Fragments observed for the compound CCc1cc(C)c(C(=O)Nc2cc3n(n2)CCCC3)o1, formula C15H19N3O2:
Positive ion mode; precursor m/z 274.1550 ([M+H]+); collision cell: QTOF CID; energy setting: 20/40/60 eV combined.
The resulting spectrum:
mass/charge & RA & annotation \\
274.156 & 999 & C15H20N3O2+ \\
256.146 & 352 & C15H18N3O+ \\
164.083 & 645 & C8H10N3O+ \\
137.061 & 216 & C8H9O2+ \\
122.036 & 488 & C5H4N3O+ \\
111.081 & 321 & C7H11O+ \\
Collision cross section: 168.9
